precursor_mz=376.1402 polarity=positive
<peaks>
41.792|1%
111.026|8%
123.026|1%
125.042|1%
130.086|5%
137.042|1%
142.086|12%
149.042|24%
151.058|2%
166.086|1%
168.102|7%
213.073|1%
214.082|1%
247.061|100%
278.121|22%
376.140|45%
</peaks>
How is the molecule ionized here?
[M+H]+
Formulas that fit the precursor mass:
C20H25NO2S2 (+0.7 ppm), C10H23F2N7O2S2 (+1.7 ppm), C14H22ClF4N3O2 (-2.0 ppm), C14H18N9O2P (+2.2 ppm), C20H20ClF2N3 (+4.1 ppm); 48 CHNOPSFCl formulas within 5 ppm
Suggest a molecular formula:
C20H25NO2S2
Which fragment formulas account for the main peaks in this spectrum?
278.121 C15H20NO2S+; 247.061 C14H15S2+; 149.042 C9H9S+
Detected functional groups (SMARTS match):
carboxylic acid; tertiary amine; piperidine; thiophene
Annotated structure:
s1ccc(C)c1C(=CCCN1CCCC(C(=O)O)C1)c1sccc1C
Annotated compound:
tiagabine
Instrument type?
Orbitrap ID-X
Collision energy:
20% (normalized)
